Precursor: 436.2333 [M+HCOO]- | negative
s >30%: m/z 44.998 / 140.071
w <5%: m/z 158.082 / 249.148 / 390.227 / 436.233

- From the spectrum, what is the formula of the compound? C22H33NO5
- Which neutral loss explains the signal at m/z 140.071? C16H24O5
- Molecule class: Organoheterocyclic compounds > Naphthofurans
- Metabolite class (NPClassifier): Terpenoids / Sesquiterpenoids / Drimane sesquiterpenoids
- Annotated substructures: ester; lactone; amide
- Propose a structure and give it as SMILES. CC(=O)NC(C(=O)OC1CCC(C)(C)C2CC=C3C(=O)OCC3C12C)C(C)C
- Name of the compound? Berkedrimane A
- Producer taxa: Penicillium solitum
- Instrument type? Orbitrap ID-X
- Collision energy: NCE 20%
